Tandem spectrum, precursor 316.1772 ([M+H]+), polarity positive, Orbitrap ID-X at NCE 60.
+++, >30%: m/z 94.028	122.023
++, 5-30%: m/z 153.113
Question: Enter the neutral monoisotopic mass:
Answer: 315.1695
Question: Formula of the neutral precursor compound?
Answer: C16H21N5O2
Question: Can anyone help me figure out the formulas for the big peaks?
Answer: 153.113 C7H13N4+, 122.023 C6H4NO2+, 94.028 C5H4NO+
Question: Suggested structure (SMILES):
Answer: CC(C)n1cnnc1C1CCN(C(=O)c2cncc(O)c2)CC1
